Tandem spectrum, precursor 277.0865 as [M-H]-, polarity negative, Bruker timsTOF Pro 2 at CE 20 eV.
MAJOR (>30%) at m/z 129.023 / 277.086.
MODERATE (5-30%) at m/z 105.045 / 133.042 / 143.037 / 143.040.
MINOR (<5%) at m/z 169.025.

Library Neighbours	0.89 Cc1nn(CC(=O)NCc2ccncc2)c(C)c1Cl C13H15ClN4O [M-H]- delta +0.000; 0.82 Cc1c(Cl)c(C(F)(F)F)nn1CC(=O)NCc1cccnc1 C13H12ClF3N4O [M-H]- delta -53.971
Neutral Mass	278.0934
Formula	C13H15ClN4O
Smiles	Cc1nn(CC(=O)NCc2cccnc2)c(C)c1Cl
